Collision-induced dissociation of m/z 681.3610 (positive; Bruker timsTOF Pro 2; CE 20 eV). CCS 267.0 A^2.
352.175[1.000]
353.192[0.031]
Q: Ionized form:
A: [2M+Na]+
Q: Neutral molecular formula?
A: C17H23N5O2
Q: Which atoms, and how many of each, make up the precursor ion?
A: C34H46N10NaO4+
Q: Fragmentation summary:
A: 352.175 C17H23N5NaO2+
